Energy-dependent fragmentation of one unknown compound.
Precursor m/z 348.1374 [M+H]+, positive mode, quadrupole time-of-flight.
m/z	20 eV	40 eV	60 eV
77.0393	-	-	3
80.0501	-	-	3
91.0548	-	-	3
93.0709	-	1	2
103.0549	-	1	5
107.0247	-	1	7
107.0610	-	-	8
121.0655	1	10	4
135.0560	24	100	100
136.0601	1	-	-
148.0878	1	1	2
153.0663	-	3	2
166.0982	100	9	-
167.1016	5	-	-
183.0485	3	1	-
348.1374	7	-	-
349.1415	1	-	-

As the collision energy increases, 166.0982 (C8H12N3O+) gives way to 135.0560 (C7H7N2O+) as the dominant ion.
1. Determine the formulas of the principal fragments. 166.0982 C8H12N3O+, 135.0560 C7H7N2O+
2. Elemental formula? C17H21N3O3S
3. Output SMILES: CC(c1ccc(S(C)(=O)=O)cc1)N(C)C(=O)c1cn2c(n1)CCC2
4. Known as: N-[1-(4-methanesulfonylphenyl)ethyl]-N-methyl-5H,6H,7H-pyrrolo[1,2-a]imidazole-2-carboxamide
